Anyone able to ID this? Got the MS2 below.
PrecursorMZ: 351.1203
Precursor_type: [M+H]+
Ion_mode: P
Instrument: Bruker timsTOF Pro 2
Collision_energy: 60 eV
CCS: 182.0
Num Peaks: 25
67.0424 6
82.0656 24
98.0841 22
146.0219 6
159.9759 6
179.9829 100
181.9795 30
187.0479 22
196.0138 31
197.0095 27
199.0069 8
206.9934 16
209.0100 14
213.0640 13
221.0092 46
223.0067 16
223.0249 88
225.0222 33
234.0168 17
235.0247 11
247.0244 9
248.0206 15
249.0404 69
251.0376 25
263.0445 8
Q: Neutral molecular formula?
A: C14H18ClF3N4O
Q: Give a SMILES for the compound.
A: C1CN(CC(=O)NCC)CCN1c1ncc(C(F)(F)F)cc1Cl
